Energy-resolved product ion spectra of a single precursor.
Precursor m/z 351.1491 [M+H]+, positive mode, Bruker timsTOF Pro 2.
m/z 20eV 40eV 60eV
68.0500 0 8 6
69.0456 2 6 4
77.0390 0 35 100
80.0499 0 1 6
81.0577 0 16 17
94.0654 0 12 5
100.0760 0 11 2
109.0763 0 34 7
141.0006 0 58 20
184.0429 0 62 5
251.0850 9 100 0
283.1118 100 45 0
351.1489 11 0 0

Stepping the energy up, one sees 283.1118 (C13H19N2O3S+) lose its lead to 77.0390 (C6H5+).
{"fragments": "283.1118 C13H19N2O3S+, 251.0850 C12H15N2O2S+, 184.0429 C8H10NO2S+, 141.0006 C6H5O2S+, 109.0763 C6H9N2+, 100.0760 C5H10NO+, 94.0654 C6H8N+, 81.0577 C5H7N+", "formula": "C16H22N4O3S", "smiles": "COC1CC(c2ncc[nH]2)N(CCNS(=O)(=O)c2ccccc2)C1"}
